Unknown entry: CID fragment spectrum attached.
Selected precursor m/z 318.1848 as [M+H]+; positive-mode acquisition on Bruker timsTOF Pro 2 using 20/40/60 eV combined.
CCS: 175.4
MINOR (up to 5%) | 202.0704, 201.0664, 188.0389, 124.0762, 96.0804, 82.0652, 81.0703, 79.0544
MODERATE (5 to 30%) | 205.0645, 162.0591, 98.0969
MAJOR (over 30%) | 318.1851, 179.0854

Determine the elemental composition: C14H27N3O3S
Structure, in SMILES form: CC1CCC(CNC(=O)N2CCC(CS(N)(=O)=O)CC2)C1
